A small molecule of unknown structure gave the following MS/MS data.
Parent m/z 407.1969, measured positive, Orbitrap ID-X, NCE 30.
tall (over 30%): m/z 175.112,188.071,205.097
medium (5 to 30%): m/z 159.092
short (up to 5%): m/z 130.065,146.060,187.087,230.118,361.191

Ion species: [M+H]+. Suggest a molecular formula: C24H26N2O4. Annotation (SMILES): CC1(C)CCc2cc(CC(=O)NC(Cc3c[nH]c4ccccc34)C(=O)O)ccc2O1.
